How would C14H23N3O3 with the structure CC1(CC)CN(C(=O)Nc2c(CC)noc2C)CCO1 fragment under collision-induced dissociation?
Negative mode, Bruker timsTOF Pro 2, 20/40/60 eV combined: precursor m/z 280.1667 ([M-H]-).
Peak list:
mz,intensity,formula
98.0248,82,C4H4NO2-
108.0560,12,C5H6N3-
109.0396,50,C5H5N2O-
128.1068,100,C7H14NO-
